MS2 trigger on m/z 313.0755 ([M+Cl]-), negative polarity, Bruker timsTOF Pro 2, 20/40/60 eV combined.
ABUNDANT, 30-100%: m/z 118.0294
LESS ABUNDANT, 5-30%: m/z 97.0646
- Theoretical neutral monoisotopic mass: 278.1067
- Formula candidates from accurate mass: C10H14N8S (-0.4 ppm), C10H19F4O2P (+0.8 ppm), C14H15FN2O3 (-2.1 ppm), C9H18N4O4S (+4.4 ppm); 27 CHNOPSFCl formulas within 10 ppm
- Neutral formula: C14H15FN2O3
- Structure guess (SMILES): c1cccc(OCC(=O)N2CC(F)CC2CO)c1C#N
